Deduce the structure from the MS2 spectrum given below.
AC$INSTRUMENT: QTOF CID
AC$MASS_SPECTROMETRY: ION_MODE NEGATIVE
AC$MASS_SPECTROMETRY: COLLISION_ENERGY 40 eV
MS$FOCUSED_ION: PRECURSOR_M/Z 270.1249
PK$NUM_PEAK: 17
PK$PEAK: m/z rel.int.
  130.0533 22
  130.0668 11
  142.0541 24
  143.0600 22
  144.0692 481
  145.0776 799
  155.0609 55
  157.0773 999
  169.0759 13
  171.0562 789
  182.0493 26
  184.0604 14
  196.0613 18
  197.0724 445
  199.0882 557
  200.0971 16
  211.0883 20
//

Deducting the [M-H]- adduct from the precursor gives 270.1249 + 1.0073 = 271.1322 Da.
Even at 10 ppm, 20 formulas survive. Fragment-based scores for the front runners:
C15H17N3O2 +0.4 ppm, 98%
C7H21N5O4S +2.8 ppm, 69%
C8H14FN9O +6.1 ppm, 99%
C8H22FN5S2 +7.8 ppm, 61%
Coverage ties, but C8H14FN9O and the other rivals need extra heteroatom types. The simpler C15H17N3O2 is right (+0.4 ppm; RDBE 9).
Working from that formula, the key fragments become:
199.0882 C12H11N2O-, loss of C3H5NO
197.0724 C12H9N2O-, loss of C3H7NO
171.0562 C10H7N2O-, loss of C5H9NO
157.0773 C10H9N2-, loss of C5H7NO2
155.0609 C10H7N2-, loss of C5H9NO2
145.0776 C9H9N2-, loss of C6H7NO2
144.0692 C9H8N2-, loss of C6H8NO2
The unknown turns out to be 1-acetyl-N-(2-methyl-1H-indol-5-yl)azetidine-3-carboxamide; its formula is C15H17N3O2 and its SMILES is CC(=O)N1CC(C(=O)Nc2ccc3[nH]c(C)cc3c2)C1.
